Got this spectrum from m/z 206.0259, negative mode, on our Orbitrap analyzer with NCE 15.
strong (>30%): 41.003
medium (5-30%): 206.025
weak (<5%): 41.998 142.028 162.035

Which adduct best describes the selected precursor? [M-H]-
Exact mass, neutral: 207.0332
Which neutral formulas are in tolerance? C10H6FNO3 (0.0 ppm), C8H8F3NS (+1.1 ppm), C6H5N7S (+2.2 ppm), C5H7ClFN5O (+4.2 ppm), C5H9F4NOS (-4.5 ppm); 6 CHNOPSFCl formulas within 5 ppm
Anyone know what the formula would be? C10H6FNO3
Candidate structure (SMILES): O=C(O)c1cc(-c2ccccc2F)no1
